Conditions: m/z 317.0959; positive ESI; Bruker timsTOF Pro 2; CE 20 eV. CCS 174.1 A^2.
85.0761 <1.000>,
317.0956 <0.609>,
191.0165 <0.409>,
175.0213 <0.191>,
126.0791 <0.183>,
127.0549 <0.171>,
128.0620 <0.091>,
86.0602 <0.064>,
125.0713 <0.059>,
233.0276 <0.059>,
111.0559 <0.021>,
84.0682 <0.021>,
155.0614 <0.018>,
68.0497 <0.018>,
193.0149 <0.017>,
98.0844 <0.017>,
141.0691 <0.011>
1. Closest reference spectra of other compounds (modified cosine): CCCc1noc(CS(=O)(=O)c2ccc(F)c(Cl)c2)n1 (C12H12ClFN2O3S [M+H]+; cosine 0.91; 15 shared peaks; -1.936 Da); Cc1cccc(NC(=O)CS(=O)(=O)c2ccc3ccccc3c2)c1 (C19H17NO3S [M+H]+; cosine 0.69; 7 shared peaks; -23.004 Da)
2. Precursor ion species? [M+H]+
3. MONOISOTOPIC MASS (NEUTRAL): 316.0882
4. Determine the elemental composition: C16H16N2O3S
5. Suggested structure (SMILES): CCCc1noc(CS(=O)(=O)c2ccc3ccccc3c2)n1
